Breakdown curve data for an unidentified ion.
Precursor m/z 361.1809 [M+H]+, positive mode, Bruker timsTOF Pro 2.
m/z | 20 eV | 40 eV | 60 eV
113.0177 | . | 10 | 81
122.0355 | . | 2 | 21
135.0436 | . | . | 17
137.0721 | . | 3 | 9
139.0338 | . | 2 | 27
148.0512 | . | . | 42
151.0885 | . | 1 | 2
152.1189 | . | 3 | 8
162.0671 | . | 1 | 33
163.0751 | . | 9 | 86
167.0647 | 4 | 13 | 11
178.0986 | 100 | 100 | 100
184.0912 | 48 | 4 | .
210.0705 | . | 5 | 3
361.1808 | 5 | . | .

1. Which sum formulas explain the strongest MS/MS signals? 184.0912 C8H14N3S+; 178.0986 C9H12N3O+; 167.0647 C8H11N2S+; 162.0671 C8H8N3O+; 148.0512 C7H6N3O+; 139.0338 C6H7N2S+; 122.0355 C5H4N3O+; 113.0177 C4H5N2S+
2. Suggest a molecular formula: C17H24N6OS
3. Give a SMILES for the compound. CC(C)(C)c1ncc(NC(=O)NC2CCN(c3nccs3)CC2)cn1
